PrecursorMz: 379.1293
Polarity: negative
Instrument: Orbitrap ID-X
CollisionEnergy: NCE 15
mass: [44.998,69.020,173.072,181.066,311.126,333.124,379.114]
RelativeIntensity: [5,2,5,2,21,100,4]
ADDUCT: [M+HCOO]-
NEUTRAL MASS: 334.1317
CANDIDATE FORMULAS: C18H20F2N2S (-1.3 ppm), C20H18N2O3 (-1.9 ppm), C13H24ClN4O2P (-4.3 ppm); 31 CHNOPSFCl formulas within 5 ppm
FORMULA: C20H18N2O3
RDBE: 13
